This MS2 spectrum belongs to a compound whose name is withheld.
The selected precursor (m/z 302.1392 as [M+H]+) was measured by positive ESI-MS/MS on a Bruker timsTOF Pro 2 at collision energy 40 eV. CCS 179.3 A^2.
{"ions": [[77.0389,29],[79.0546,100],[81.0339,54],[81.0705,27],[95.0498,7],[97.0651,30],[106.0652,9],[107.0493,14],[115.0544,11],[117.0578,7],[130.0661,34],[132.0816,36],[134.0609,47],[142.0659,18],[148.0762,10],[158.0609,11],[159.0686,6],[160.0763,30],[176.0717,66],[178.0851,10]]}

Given [M+H]+, one obtains M = 302.1392 - 1.0073 = 301.1319 Da.
At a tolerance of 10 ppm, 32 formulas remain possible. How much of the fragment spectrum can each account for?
C10H19N7O2S -0.6 ppm, 95%
C17H19NO4 +1.7 ppm, 98%
C11H20N5O3P +5.1 ppm, 95%
C10H16FN7O3 +6.8 ppm, 95%
C15H18F3NO2 +9.8 ppm, 95%
Going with C17H19NO4 here - most fragments fit it, +1.7 ppm off, RDBE 9.
Product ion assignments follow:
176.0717 C10H10NO2+, loss of C7H10O2
160.0763 C10H10NO+, loss of C7H10O3
134.0609 C8H8NO+, loss of C9H12O3
132.0816 C9H10N+, loss of C8H10O4
130.0661 C9H8N+, loss of C8H12O4
97.0651 C6H9O+, loss of C11H11NO3
81.0339 C5H5O+, loss of C12H15NO3
79.0546 C6H7+, loss of C11H13NO4
77.0389 C6H5+, loss of C11H15NO4; phenyl
Likely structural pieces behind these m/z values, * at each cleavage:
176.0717 *Nc1ccc(C2CC2C(=O)O)cc1
132.0816 *Nc1ccc(C2CC2*)cc1
130.0661 *Nc1ccc(C2CC2*)cc1
97.0651 *C1CC2CCC1O2
Structure: O=C(Nc1ccc(C2CC2C(=O)O)cc1)C1CC2CCC1O2 (C17H19NO4).
